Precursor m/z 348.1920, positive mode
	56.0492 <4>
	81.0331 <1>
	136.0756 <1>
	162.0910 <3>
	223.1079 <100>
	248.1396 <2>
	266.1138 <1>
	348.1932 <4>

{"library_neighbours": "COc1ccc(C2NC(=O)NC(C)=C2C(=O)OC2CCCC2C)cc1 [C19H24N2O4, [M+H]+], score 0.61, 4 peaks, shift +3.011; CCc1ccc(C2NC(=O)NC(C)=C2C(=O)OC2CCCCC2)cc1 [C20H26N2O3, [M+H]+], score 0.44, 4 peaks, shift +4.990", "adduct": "[M+H]+", "neutral_mass": "347.1845", "formula": "C18H25N3O4", "smiles": "COc1ccc(N2CC(CNC(=O)NC3CCCCC3)OC2=O)cc1", "instrument": "Orbitrap ID-X", "collision_energy": "NCE 15%"}
